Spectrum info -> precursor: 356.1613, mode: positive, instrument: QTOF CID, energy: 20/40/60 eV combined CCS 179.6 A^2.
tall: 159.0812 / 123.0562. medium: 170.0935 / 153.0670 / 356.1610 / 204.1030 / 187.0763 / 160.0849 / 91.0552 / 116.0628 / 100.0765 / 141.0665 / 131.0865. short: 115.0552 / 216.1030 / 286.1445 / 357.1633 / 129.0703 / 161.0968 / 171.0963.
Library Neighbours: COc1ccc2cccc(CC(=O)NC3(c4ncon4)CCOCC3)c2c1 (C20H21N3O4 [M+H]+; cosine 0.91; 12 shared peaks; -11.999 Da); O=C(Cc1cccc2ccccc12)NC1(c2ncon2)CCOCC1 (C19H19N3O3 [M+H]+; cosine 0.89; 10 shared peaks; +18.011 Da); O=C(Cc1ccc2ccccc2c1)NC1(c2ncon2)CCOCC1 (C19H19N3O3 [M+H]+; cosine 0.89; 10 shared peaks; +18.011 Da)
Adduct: [M+H]+
Formula: C19H21N3O4
Precursor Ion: C19H22N3O4+
Smiles: Cc1ccc2c(CC(=O)NC3(c4ncon4)CCOCC3)coc2c1C
